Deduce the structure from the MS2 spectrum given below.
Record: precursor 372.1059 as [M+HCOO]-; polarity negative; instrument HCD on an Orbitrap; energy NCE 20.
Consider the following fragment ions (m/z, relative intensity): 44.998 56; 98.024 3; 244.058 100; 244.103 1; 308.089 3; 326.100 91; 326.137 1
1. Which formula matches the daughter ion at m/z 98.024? C4H4NO2-
2. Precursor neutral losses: CH2O2 (formic acid from the adduct) to 326.100
3. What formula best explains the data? C16H16F3NO3
4. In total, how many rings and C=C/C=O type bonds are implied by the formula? 8
5. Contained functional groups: amide; alcohol; benzene ring; furan; trifluoromethyl
6. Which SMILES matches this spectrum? CC(O)(CNC(=O)c1ccccc1C(F)(F)F)Cc1ccco1
